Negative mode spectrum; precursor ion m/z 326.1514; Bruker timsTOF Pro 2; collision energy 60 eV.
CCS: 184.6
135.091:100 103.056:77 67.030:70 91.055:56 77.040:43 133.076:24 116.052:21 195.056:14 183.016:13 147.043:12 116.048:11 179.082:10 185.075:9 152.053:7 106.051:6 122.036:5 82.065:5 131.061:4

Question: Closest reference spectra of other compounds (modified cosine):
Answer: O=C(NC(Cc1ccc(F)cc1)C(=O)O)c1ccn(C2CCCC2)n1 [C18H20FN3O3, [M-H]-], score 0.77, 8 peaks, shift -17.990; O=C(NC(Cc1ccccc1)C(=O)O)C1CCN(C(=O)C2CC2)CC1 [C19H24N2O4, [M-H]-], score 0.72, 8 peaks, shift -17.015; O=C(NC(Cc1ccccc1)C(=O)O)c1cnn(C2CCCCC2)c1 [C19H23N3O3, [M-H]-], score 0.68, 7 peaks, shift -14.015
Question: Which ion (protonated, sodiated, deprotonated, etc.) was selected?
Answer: [M-H]-
Question: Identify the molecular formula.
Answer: C18H21N3O3
Question: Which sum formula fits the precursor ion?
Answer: C18H20N3O3-
Question: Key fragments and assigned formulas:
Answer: 116.052 C8H6N-; 103.056 C8H7-; 91.055 C7H7-; 77.040 C6H5-; 67.030 C3H3N2-
Question: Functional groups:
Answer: carboxylic acid, amide, benzene ring, pyrazole
Question: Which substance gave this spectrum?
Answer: 2-[(1-cyclopentyl-1H-pyrazol-3-yl)formamido]-3-phenylpropanoic acid
Question: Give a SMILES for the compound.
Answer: O=C(NC(Cc1ccccc1)C(=O)O)c1ccn(C2CCCC2)n1
